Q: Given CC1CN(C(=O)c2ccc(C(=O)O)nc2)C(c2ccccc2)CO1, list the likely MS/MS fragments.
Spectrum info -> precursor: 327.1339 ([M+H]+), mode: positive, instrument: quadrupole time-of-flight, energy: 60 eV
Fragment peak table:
Peak: 77.0386 / 18 (C6H5+); Peak: 84.0447 / 13 (C4H6NO+); Peak: 91.0545 / 22 (C7H7+); Peak: 103.0544 / 100 (C8H7+); Peak: 121.0650 / 21 (C8H9O+); Peak: 127.0544 / 57 (C10H7+); Peak: 128.0520 / 17 (C9H6N+); Peak: 154.0647 / 15 (C11H8N+)
CCS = 174.3
